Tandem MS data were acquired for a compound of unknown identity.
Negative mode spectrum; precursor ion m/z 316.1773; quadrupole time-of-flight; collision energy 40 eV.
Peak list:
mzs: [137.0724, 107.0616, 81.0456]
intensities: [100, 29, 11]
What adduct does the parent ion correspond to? [M-H]-. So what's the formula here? C16H23N5O2. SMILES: CCn1nc(C)c(C(=O)NCC2CCOC2c2cn[nH]c2)c1C. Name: 1-ethyl-3,5-dimethyl-N-{[(2S,3R)-2-(1H-pyrazol-4-yl)oxolan-3-yl]methyl}-1H-pyrazole-4-carboxamide.
